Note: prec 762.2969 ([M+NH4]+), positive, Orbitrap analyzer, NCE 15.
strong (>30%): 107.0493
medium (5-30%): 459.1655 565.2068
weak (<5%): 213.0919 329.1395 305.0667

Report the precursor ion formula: C37H48NO16+. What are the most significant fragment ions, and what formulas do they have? 565.2068 C31H33O10+; 459.1655 C24H27O9+; 107.0493 C7H7O+. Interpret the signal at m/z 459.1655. C24H27O9+. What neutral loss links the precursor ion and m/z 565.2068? C6H15NO6. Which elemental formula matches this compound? C37H44O16. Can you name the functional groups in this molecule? ester; phenol; alcohol; glycoside; benzene ring. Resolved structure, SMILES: CC(=O)OC(C)C(O)(Cc1ccc(O)cc1)C(=O)OC(C)C(O)(Cc1ccc(O)cc1)C(=O)OCc1ccc(OC2OC(CO)C(O)C(O)C2O)cc1.
